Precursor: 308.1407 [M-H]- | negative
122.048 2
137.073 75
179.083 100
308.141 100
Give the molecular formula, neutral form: C18H19N3O2
Precursor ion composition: C18H18N3O2-
Annotate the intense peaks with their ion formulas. 179.083 C9H11N2O2-; 137.073 C7H9N2O-
Suggested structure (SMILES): Cc1cc(=O)n(C)cc1NC(=O)CCc1c[nH]c2ccccc12
MS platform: Bruker timsTOF Pro 2
Collision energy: 20 eV
Collision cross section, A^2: 172.3
